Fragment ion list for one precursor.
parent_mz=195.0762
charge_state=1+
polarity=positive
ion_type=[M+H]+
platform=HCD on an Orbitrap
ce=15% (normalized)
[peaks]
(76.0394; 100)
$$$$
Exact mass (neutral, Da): 194.0691. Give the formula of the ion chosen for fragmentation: C9H11N2O3+. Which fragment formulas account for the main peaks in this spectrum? 76.0394 C2H6NO2+. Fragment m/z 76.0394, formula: C2H6NO2+. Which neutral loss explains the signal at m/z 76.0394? C7H5NO. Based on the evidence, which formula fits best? C9H10N2O3. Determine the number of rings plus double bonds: 6. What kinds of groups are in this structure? carboxylic acid; urea; benzene ring. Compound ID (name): [(anilinocarbonyl)amino]acetic acid. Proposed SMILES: O=C(O)CNC(=O)Nc1ccccc1.
